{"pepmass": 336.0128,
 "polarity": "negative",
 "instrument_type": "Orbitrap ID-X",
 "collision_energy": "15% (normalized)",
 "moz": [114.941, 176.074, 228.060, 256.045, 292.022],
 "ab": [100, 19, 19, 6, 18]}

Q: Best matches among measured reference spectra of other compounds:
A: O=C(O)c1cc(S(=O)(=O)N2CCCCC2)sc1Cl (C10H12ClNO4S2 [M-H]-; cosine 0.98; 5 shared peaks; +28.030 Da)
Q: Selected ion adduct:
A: [M-H]-
Q: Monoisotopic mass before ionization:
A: 337.0209
Q: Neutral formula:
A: C12H16ClNO4S2
Q: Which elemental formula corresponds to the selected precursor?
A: C12H15ClNO4S2-
Q: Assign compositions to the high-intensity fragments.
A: 292.022 C11H15ClNO2S2-; 176.074 C7H14NO2S-; 114.941 C4ClS-
Q: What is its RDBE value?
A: 5
Q: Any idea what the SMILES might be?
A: CC1CC(C)CN(S(=O)(=O)c2cc(C(=O)O)c(Cl)s2)C1
